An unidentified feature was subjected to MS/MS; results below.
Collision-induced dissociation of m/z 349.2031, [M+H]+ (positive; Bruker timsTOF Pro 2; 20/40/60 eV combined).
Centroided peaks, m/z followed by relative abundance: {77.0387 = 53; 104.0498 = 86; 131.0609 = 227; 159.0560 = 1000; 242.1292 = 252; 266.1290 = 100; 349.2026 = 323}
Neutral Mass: 348.1950
Precursor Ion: C21H25N4O+
Fragments: 242.1292 C14H16N3O+, 159.0560 C9H7N2O+, 131.0609 C8H7N2+, 104.0498 C7H6N+, 77.0387 C6H5+
Diagnostic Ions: 77.0387 = phenyl
Formula: C21H24N4O
Rdbe: 12
Groups: amide, aniline nitrogen, benzene ring, pyridine, piperidine, imidazole
Smiles: Cc1ccn2cc(C(=O)N3CCC(Nc4ccccc4C)CC3)nc2c1
